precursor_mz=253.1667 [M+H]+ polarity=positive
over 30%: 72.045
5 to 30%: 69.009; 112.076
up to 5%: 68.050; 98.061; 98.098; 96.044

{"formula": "C12H20N4O2", "groups": "amide; pyrrolidine", "smiles": "CC(C)c1noc(N2CCC(C(=O)N(C)C)C2)n1", "instrument": "Bruker timsTOF Pro 2", "collision_energy": "60 eV", "ccs": "157.3"}
